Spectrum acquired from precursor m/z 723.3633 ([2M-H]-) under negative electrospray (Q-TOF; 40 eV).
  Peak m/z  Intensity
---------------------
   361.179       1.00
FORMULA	C20H22N6O
PRECURSOR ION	C40H43N12O2-
FRAGMENTS	361.179 C20H21N6O-
